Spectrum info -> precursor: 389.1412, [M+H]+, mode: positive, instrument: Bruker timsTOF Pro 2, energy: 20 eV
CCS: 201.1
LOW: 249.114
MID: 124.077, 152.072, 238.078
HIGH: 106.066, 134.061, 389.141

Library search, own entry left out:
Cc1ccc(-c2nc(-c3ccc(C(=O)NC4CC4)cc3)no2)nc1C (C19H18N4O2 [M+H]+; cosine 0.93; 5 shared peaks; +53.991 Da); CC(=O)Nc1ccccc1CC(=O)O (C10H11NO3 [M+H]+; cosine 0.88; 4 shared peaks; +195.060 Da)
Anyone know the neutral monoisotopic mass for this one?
388.1336
What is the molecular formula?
C22H17FN4O2
Assign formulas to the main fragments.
238.078 C14H9FN3+; 106.066 C7H8N+
Library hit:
N-{3-[5-(5,6-dimethylpyridin-2-yl)-1,2,4-oxadiazol-3-yl]phenyl}-2-fluorobenzamide
Can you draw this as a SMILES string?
Cc1ccc(-c2nc(-c3cccc(NC(=O)c4ccccc4F)c3)no2)nc1C
